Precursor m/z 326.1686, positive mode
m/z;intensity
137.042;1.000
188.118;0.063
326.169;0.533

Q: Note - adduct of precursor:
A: [M+H]+
Q: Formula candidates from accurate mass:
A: C19H23N3S (+0.2 ppm), C14H26F2NO3P (-1.6 ppm), C17H25FNO2P (+1.9 ppm), C15H26ClF2NO2 (-2.1 ppm), C9H24N7O4P (-4.4 ppm); 15 CHNOPSFCl formulas within 5 ppm
Q: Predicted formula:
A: C19H23N3S
Q: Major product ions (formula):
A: 188.118 C11H14N3+, 137.042 C8H9S+
Q: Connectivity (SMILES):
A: CSc1ccc(CN2CCC3CN(c4ccccn4)CC32)cc1
Q: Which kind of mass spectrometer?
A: Orbitrap ID-X
Q: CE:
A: NCE 20
